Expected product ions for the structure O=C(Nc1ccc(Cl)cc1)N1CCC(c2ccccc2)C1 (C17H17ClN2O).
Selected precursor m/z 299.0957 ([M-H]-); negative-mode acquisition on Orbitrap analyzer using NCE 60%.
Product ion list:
high (over 30%)	41.998 [CNO-] 126.011
mid (5 to 30%)	116.013 151.990
